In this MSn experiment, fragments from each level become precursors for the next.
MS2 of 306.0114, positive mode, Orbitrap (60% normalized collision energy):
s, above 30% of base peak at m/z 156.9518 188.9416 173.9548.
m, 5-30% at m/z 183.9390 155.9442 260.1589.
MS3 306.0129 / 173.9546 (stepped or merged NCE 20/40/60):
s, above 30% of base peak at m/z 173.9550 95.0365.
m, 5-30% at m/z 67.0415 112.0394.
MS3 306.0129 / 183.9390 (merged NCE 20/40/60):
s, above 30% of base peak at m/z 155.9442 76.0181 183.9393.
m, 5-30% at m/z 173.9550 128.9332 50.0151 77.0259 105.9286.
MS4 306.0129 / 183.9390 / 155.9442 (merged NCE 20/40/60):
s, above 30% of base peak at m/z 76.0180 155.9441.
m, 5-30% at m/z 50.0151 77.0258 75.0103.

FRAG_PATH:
C14H13BrNO2+, minus C9H8O gives C5H5BrNO+
C14H13BrNO2+, minus C8H10O gives C6H3BrNO+, minus CO gives C5H3BrN+
Adduct: [M+H]+
Formula: C14H12BrNO2
Smiles: Cc1cccc(OC(=O)c2cncc(Br)c2)c1C
